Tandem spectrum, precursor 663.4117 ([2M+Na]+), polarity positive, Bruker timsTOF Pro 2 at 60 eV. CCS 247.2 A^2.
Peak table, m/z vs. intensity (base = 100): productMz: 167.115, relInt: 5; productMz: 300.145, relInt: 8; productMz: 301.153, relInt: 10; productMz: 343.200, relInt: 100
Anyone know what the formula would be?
C18H28N2O3
Substructures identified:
amide, benzene ring
Structure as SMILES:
C(=O)(CN(C)C(=O)Cc1ccccc1OC(C)C)NC(C)(C)C
